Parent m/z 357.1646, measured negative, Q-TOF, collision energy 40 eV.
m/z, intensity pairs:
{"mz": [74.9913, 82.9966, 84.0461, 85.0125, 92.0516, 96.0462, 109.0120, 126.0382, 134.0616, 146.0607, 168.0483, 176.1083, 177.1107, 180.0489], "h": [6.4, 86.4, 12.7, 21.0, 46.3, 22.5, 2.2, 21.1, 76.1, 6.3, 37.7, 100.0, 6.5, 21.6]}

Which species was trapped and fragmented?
[M-H]-
Exact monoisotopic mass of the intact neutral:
358.1715
Composition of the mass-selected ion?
C20H25N2O2S-
Formula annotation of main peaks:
176.1083 C11H14NO-; 168.0483 C8H10NOS-; 134.0616 C8H8NO-; 92.0516 C6H6N-; 82.9966 C4H3S-
Fragment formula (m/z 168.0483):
C8H10NOS-
Neutral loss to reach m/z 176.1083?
C9H11NOS
What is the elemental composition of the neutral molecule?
C20H26N2O2S
Rings/DBs:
9
What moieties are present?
amide; benzene ring; thiophene
Structural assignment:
CC(NC(=O)CCNC(=O)c1ccc(C(C)(C)C)cc1)c1cccs1
